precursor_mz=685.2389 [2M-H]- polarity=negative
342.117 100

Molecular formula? C19H21NO3S
Note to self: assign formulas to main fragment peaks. 342.117 C19H20NO3S-
Instrument: Bruker timsTOF Pro 2
Which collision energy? 40 eV
CCS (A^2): 253.1
